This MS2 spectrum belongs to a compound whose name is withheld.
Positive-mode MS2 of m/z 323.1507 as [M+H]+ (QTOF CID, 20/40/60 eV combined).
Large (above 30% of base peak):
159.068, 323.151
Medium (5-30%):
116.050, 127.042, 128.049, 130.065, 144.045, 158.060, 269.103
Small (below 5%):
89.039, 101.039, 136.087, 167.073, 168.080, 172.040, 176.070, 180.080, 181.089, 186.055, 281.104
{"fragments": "144.045 C9H6NO+; 130.065 C9H8N+; 116.050 C8H6N+", "formula": "C18H18N4O2", "smiles": "COc1cc(C(=O)Nc2cnn(CC3CC3)c2)c2ccccc2n1", "name": "N-[1-(cyclopropylmethyl)-1H-pyrazol-4-yl]-2-methoxyquinoline-4-carboxamide"}
